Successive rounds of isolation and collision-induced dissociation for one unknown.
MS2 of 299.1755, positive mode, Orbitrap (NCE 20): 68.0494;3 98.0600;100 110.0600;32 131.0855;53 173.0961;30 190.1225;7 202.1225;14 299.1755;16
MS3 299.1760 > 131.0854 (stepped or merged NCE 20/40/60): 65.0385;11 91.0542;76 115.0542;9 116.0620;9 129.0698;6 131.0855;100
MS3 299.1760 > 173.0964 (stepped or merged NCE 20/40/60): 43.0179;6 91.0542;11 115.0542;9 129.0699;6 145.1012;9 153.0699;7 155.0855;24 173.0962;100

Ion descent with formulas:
C18H23N2O2+ -(C8H12N2O2)-> C10H11+
C18H23N2O2+ -(C6H10N2O)-> C12H13O+
1. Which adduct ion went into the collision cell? [M+H]+
2. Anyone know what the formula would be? C18H22N2O2
3. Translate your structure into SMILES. Cc1noc(C)c1CNC(=O)CC1CCCc2ccccc21
